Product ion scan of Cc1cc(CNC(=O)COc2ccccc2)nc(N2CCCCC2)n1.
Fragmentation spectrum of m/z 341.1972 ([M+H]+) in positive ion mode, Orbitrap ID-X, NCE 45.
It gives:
m (5-30%): 248.163 / 217.121 / 207.160 [C11H19N4+] / 206.153 [C11H18N4+] / 190.134 [C11H16N3+]. s (>30%): 341.197 [C19H25N4O2+] / 205.145 [C11H17N4+] / 191.142 [C11H17N3+].
